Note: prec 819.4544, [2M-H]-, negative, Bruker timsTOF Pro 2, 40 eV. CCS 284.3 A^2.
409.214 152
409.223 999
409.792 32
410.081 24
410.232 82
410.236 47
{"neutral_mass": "410.2318", "formula": "C23H30N4O3"}
